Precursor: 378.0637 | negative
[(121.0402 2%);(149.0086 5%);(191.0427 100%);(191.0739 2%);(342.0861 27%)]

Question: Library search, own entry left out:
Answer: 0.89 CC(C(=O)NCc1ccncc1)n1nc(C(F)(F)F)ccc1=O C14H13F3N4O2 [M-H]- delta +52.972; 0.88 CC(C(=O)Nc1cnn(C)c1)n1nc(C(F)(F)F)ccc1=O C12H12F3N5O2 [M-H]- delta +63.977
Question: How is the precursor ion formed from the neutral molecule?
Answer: [M+Cl]-
Question: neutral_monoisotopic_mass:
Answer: 343.0944
Question: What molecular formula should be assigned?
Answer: C15H13F4N3O2
Question: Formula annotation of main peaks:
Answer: 342.0861 C15H12F4N3O2-
Question: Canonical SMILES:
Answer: c1cc(C)c(NC(=O)C(C)n2nc(C(F)(F)F)ccc2=O)cc1F
Question: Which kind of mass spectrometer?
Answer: Orbitrap ID-X
Question: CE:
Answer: NCE 20%
